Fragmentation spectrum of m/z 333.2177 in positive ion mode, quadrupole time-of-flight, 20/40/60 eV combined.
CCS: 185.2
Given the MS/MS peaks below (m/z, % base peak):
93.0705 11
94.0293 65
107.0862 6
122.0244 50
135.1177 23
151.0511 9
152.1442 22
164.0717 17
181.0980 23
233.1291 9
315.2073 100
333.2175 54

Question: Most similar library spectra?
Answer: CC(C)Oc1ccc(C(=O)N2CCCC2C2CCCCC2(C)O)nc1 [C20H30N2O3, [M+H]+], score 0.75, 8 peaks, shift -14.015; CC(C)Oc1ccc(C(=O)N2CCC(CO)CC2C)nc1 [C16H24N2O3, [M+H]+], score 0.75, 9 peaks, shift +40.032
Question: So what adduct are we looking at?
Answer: [M+H]+
Question: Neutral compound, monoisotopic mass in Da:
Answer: 332.2100
Question: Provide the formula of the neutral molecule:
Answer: C19H28N2O3
Question: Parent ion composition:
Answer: C19H29N2O3+
Question: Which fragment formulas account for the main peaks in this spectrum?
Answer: 315.2073 C19H27N2O2+, 122.0244 C6H4NO2+, 94.0293 C5H4NO+
Question: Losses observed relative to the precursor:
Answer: H2O (water) to 315.2073
Question: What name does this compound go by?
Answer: 2-{1-[5-(propan-2-yloxy)pyridine-2-carbonyl]pyrrolidin-2-yl}cyclohexan-1-ol
Question: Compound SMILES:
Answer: OC1CCCCC1C1CCCN1C(=O)c1ccc(OC(C)C)cn1
